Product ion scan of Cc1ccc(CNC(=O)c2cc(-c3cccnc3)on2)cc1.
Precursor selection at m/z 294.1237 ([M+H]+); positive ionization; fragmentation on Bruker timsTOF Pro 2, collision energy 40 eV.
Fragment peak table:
78.034 / 3; 79.043 / 19; 92.050 / 5;
102.034 / 3; 104.050 / 4; 105.045 / 7;
105.071 / 9; 106.029 / 6; 119.061 / 8;
129.046 / 16; 130.029 / 3; 147.056 / 100
Collision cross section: 186.9
